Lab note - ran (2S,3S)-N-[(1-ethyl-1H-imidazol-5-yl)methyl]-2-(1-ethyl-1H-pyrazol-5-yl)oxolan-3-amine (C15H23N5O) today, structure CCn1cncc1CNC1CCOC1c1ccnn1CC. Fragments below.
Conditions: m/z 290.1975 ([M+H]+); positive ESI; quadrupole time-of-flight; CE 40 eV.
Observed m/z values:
69.045 24 C3H5N2+
81.045 31 C4H5N2+
82.052 9 C4H6N2+
97.077 67 C5H9N2+
109.077 100 C6H9N2+
127.087 6 C6H11N2O+
164.118 3 C9H14N3+
